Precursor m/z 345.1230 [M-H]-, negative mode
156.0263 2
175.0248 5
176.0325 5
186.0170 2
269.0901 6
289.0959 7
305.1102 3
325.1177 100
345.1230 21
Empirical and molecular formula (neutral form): C16H18F4N2O2. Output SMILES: CCC(=O)N1CCCCC1C(=O)Nc1cc(C(F)(F)F)ccc1F. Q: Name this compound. N-[2-fluoro-5-(trifluoromethyl)phenyl]-1-propanoylpiperidine-2-carboxamide. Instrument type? Bruker timsTOF Pro 2. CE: 20 eV. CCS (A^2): 187.3.
